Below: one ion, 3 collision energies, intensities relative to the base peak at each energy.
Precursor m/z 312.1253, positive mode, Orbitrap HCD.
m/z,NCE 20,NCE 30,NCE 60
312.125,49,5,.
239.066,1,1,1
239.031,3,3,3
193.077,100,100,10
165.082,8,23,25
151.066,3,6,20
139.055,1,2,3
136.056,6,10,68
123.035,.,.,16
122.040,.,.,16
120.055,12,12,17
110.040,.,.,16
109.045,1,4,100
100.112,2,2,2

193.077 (C10H10FN2O+) is most intense at low collision energy but is overtaken by 109.045 (C7H6F+) at high collision energy.
What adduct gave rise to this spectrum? [M+H]+. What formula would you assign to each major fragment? 193.077 C10H10FN2O+, 165.082 C9H10FN2+, 151.066 C8H8FN2+, 136.056 C8H7FN+, 122.040 C7H5FN+, 120.055 C6H6N3+, 109.045 C7H6F+. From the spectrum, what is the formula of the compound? C16H14FN5O. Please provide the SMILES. c1ccc2nn(CC(=O)NN=C(C)c3ccc(F)cc3)nc2c1.
